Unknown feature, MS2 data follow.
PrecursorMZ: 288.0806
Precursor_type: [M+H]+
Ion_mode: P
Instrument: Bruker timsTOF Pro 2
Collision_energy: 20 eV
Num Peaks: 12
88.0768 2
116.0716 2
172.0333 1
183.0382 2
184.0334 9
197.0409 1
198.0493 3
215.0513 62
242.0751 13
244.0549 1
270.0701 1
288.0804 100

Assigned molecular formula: C13H15ClFNO3. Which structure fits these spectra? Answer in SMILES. C(=O)(O)C(C)N1CCOC(c2ccc(F)c(Cl)c2)C1.
